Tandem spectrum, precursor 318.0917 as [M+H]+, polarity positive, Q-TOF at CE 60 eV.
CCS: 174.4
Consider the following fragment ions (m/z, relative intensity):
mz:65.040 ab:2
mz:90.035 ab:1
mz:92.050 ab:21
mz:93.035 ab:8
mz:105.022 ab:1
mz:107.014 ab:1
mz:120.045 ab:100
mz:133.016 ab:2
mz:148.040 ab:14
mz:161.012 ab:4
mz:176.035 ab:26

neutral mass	317.0834
precursor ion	C15H16N3O3S+
fragments	176.035 C9H6NO3+; 120.045 C7H6NO+; 92.050 C6H6N+
formula	C15H15N3O3S
rdbe	10
groups	amide, benzene ring, thiazole
smiles	CCCc1csc(NC(=O)c2cccc3c2oc(=O)n3C)n1
